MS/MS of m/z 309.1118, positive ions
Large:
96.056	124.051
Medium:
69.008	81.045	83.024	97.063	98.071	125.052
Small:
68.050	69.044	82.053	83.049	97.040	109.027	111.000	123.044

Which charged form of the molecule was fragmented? [M+H]+. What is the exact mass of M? 308.1040. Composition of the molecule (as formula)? C14H17ClN4O2. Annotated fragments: 124.051 C5H6N3O+, 98.071 C4H8N3+, 96.056 C4H6N3+, 81.045 C4H5N2+, 69.008 C2HN2O+. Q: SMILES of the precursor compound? CC(CNC(=O)Nc1ccn(C)n1)Oc1ccc(Cl)cc1. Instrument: Bruker timsTOF Pro 2. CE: 60 eV. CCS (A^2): 172.6.
